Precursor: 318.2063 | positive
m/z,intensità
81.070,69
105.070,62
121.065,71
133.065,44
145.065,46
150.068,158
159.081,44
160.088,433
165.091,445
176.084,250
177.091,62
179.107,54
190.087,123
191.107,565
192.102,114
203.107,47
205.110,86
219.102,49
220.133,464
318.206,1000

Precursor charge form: [M+H]+
Which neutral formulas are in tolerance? C19H27NO3 (-0.2 ppm), C12H27N7OS (-2.4 ppm), C13H28N5O2P (+3.0 ppm), C12H24FN7O2 (+4.6 ppm); 9 CHNOPSFCl formulas within 5 ppm
Molecular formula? C19H27NO3
Can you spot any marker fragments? 121.065 = methoxybenzyl
Structural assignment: COc1cc2c(cc1OC)C1CC(=O)C(CC(C)C)CN1CC2
Which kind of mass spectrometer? Orbitrap ID-X
CE: NCE 20/45/60 merged
